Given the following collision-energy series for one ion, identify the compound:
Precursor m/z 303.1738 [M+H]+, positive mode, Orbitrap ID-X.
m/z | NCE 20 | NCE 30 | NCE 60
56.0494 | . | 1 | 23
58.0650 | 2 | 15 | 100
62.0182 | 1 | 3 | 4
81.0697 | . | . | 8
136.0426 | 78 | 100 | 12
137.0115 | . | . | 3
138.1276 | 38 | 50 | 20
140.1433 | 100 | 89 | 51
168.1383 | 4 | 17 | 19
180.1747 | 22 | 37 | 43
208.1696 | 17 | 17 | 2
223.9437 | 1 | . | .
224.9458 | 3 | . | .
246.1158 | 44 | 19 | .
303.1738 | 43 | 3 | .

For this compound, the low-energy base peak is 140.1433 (C9H18N+) and the high-energy base peak is 58.0650 (C3H8N+).
FORMULA	C14H26N2O3S
SMILES	CC(C)(NS(C)(=O)=O)C(=O)N1CCC2(CCCC2)CC1
